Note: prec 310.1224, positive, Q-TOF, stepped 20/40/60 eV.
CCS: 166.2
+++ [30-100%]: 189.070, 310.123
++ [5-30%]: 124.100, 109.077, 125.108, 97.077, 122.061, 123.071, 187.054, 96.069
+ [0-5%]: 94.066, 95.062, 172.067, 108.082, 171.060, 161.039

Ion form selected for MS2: [M+H]+
Q: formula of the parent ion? C14H20N3O3S+
Major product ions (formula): 189.070 C7H13N2O2S+; 124.100 C7H12N2+; 109.077 C6H9N2+
What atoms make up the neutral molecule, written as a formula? C14H19N3O3S
Equivalents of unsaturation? 7
Substructures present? phenol, aniline nitrogen, sulfonamide, benzene ring, pyrazole
Any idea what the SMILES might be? CCn1nc(C)c(S(=O)(=O)Nc2c(C)cccc2O)c1C
State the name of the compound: 1-ethyl-N-(2-hydroxy-6-methylphenyl)-3,5-dimethyl-1H-pyrazole-4-sulfonamide
